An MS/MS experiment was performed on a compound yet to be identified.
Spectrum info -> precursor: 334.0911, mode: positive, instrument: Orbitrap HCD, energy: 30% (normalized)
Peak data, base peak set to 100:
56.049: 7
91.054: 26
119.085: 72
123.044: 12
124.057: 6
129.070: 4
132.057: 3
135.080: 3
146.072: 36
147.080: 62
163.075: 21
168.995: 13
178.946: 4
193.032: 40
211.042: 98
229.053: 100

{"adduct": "[M+H]+", "neutral_mass": "333.0846", "precursor_ion": "C14H18F2NO4S+", "fragments": "211.042 C10H11O3S+, 147.080 C10H11O+, 119.085 C9H11+", "diagnostic_ions": "91.054 = benzyl/tropylium", "formula": "C14H17F2NO4S", "rdbe": "6", "groups": "sulfonamide, benzene ring", "smiles": "N1(S(=O)(=O)c2cccc3c2OC(C)(C)C3)CC(OC(F)F)C1"}
